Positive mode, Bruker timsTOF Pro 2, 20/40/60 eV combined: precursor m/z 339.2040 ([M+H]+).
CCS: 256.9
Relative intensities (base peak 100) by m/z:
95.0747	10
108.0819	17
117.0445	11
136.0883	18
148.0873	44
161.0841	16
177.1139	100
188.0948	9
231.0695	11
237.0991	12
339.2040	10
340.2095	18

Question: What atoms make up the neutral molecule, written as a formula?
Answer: C17H22N8
Question: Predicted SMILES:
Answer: n1nc(C2CN(C)CC23CN(c2nnc(C)c(C)c2C#N)C3)[nH]c1C
